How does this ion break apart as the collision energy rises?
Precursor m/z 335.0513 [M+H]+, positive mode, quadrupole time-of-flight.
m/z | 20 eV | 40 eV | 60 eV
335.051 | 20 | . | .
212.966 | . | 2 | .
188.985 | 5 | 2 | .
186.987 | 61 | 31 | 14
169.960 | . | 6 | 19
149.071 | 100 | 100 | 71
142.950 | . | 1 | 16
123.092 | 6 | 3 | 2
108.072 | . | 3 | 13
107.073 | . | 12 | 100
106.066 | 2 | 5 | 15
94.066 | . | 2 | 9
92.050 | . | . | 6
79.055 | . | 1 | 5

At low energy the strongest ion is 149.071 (C8H9N2O+), but at high energy 107.073 (C7H9N+) outgrows it.
FRAGMENTS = 186.987 C6H8BrN2+, 169.960 C6H5BrN+, 149.071 C8H9N2O+, 107.073 C7H9N+, 106.066 C7H8N+
FORMULA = C14H15BrN4O
SMILES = Cc1cncc(CNC(=O)Nc2ccc(Br)c(C)n2)c1
